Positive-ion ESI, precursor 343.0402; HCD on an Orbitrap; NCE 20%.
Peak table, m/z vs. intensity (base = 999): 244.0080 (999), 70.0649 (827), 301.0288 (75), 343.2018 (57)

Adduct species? [M+H]+. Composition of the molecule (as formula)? C12H15BrN4O3. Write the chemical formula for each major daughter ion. 301.0288 C10H14BrN4O2+, 244.0080 C8H11BrN3O+, 70.0649 C4H8N+. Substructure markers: 70.0649 = pyrrolinium (proline/pyrrolidine immonium). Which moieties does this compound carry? amide; pyrrolidine; pyrimidine; aryl bromide. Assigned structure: CC(=O)NCC(=O)N1CCC(Oc2ncc(Br)cn2)C1. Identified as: N-(2-{3-[(5-bromopyrimidin-2-yl)oxy]pyrrolidin-1-yl}-2-oxoethyl)acetamide.
